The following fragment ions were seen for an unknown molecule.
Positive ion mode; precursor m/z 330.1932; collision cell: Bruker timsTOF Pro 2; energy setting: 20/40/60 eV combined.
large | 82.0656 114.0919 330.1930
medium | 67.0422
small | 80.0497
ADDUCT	[M+H]+
NEUTRAL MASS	329.1852
PRECURSOR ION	C17H24N5O2+
FRAGMENTS	114.0919 C6H12NO+; 82.0656 C5H8N+; 67.0422 C4H5N+
FORMULA	C17H23N5O2
RDBE	9
GROUPS	amide, methoxy, tertiary amine, aniline nitrogen, nitrile, pyridine, piperazine
SMILES	COC1CC(C(=O)N2CCN(c3ccc(C#N)nc3)CC2)N(C)C1
